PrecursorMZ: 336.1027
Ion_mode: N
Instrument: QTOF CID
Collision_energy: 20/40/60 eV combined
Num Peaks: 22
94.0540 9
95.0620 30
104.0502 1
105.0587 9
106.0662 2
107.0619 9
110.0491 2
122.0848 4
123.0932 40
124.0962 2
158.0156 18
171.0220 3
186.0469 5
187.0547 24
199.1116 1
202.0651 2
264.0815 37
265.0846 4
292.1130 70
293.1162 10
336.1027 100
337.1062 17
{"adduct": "[M-H]-", "formula": "C15H19N3O4S", "smiles": "CCn1nc(C)c(S(=O)(=O)Nc2ccc(C)c(C(=O)O)c2)c1C"}
